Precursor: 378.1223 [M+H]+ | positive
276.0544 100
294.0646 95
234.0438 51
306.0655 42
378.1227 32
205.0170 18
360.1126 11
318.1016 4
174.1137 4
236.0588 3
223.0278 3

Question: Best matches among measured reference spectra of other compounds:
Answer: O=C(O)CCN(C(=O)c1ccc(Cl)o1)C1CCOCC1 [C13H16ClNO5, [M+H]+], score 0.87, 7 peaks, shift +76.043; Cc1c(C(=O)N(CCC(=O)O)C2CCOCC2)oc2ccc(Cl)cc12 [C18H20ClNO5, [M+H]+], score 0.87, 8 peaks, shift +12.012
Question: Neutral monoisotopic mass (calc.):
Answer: 377.1142
Question: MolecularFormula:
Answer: C18H20ClN3O4
Question: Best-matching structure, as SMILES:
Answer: c1(-c2cc(C(=O)N(CCC(=O)O)C3CCOCC3)[nH]n2)ccc(Cl)cc1
Question: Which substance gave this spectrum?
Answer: 3-{1-[3-(4-chlorophenyl)-1H-pyrazol-5-yl]-N-(oxan-4-yl)formamido}propanoic acid
Question: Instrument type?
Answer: Bruker timsTOF Pro 2
Question: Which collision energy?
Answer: 20 eV
Question: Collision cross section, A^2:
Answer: 194.0
